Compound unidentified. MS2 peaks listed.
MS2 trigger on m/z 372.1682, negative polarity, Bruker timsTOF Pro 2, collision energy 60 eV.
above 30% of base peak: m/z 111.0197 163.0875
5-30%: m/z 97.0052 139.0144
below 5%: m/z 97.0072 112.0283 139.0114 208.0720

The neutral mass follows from [M-H]- as 372.1682 + 1.0073 = 373.1755 Da.
Neutral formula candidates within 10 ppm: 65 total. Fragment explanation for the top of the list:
C18H23N5O4 +1.3 ppm, 99%
C16H28N3O5P -3.2 ppm, 99%
C13H24ClN9O2 +3.6 ppm, 99%
C17H28ClN3O4 -3.6 ppm, 99%
C12H24N9O3P +4.0 ppm, 99%
Equal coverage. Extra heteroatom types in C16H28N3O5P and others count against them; C18H23N5O4 stands (+1.3 ppm, RDBE 10).
Identify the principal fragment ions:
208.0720 C9H10N3O3-, loss of C9H12N2O
163.0875 C9H11N2O-, loss of C9H11N3O3
139.0144 C5H3N2O3-, loss of C13H19N3O
111.0197 C4H3N2O2-, loss of C14H19N3O2
97.0052 C3HN2O2-, loss of C15H21N3O2
Matched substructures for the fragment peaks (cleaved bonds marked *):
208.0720 *C1CCN(C(=O)CN2CC(=O)NC2=O)C1
163.0875 *Oc1cccnc1N1CCCC1
139.0144 *C(=O)CN1CC(=O)NC1=O
111.0197 *CN1CC(=O)NC1=O
The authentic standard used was 1-[2-oxo-2-(3-{[2-(pyrrolidin-1-yl)pyridin-3-yl]oxy}pyrrolidin-1-yl)ethyl]imidazolidine-2,4-dione, C18H23N5O4, SMILES O=C1CN(CC(=O)N2CCC(Oc3cccnc3N3CCCC3)C2)C(=O)N1.
